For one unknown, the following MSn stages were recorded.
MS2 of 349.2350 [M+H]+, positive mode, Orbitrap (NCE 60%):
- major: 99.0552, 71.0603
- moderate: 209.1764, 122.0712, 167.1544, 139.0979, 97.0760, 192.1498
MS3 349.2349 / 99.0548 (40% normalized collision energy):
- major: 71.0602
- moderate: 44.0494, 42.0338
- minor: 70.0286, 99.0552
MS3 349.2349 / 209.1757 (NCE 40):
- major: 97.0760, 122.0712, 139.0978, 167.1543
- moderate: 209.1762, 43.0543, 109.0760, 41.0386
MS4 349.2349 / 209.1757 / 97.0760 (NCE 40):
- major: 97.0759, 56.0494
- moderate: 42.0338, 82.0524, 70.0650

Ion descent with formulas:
C17H29N6O2+, minus C13H22N4O gives C4H7N2O+
C17H29N6O2+, minus C6H8N2O2 gives C11H21N4+, minus C6H12N2 gives C5H9N2+
FORMULA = C17H28N6O2
SMILES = CCCCCn1nc(C)c(C=NNC(=O)CC2NCCNC2=O)c1C
